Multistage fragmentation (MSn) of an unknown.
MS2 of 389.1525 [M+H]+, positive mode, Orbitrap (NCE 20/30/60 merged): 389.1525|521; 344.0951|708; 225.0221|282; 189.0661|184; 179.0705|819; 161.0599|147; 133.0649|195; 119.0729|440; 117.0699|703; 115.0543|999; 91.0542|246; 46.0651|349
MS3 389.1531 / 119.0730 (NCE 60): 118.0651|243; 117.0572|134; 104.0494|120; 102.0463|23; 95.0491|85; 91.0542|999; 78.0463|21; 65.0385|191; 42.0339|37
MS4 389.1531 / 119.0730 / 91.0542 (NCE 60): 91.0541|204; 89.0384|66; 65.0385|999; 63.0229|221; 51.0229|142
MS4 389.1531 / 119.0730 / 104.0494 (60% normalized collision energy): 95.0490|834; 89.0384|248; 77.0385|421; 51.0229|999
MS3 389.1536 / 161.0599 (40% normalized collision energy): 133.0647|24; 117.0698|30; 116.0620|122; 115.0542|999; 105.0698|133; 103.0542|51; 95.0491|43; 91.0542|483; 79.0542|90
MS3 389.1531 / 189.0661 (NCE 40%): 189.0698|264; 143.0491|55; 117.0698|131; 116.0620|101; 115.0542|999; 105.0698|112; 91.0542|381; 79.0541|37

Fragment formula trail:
C20H25N2O4S+, minus C12H16NO4S gives C8H9N+, minus CH2N gives C7H7+
C20H25N2O4S+, minus C12H16NO4S gives C8H9N+, minus CH3 gives C7H6N+
C20H25N2O4S+, minus C10H16N2O2S gives C10H9O2+
Candidate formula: C20H24N2O4S. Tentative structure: CN(C)C(CNS(=O)(=O)c1cc(C(=O)O)cc2c1CCC2)c1ccccc1.
